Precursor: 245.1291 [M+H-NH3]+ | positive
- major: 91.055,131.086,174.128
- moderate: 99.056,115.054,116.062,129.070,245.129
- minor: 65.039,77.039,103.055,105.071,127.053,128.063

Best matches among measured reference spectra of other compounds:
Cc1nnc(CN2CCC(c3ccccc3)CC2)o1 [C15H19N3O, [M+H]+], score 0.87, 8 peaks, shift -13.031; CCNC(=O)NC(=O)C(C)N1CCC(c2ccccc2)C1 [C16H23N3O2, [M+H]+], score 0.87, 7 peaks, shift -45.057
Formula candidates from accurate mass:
C7H19N9S (-0.2 ppm), C14H19N3O2 (+2.5 ppm), C12H24NO3P (-3.9 ppm), C9H19F4N3O (+7.5 ppm); 8 CHNOPSFCl formulas within 10 ppm
Predicted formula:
C14H19N3O2
Structurally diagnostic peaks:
91.055 = benzyl/tropylium
Write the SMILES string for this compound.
CC(C(=O)NC(N)=O)N1CCC(c2ccccc2)C1
MS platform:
Bruker timsTOF Pro 2
Which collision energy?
20/40/60 eV combined
CCS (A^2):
155.7
